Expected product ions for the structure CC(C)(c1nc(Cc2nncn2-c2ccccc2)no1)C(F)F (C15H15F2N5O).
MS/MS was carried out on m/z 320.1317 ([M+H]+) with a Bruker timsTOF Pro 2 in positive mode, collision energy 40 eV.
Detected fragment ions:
Abundant [>30%]: 156.056 [C9H6N3+]; 183.067; 210.078 [C8H9FN5O+]. Less abundant [5-30%]: 129.046 [C5H6FN2O+]; 131.061; 146.072 [C8H8N3+]; 173.083; 320.133 [C15H16F2N5O+].
Collision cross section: 174.1
